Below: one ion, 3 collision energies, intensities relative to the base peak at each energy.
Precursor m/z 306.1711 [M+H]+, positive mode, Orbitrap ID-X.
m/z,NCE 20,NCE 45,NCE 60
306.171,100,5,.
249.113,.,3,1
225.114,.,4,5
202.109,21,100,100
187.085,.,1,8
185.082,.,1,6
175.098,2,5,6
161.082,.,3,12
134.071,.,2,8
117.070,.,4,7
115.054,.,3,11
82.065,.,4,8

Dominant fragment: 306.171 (C18H20N5+) at low energy, 202.109 (C10H12N5+) at high energy.
{"formula": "C18H19N5", "smiles": "Cc1cc(C)n(-c2nccnc2N2CCc3ccccc3C2)n1"}
